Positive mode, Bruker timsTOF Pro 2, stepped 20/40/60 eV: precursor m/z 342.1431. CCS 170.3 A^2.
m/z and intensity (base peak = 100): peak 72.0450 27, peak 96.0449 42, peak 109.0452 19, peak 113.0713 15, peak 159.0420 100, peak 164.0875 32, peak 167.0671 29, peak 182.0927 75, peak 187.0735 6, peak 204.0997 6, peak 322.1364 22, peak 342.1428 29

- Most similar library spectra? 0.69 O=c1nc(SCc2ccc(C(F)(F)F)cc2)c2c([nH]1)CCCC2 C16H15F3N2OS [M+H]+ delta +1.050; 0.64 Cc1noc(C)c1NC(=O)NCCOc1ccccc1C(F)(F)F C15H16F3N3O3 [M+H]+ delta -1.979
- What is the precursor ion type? [M+H]+
- Suggest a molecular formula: C16H18F3N3O2
- Fragment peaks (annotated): 182.0927 C8H12N3O2+, 159.0420 C8H6F3+, 96.0449 C5H6NO+
- rdbe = 8
- Assigned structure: Cc1cc(CNC(=O)NC(C)Cc2ccc(C(F)(F)F)cc2)on1
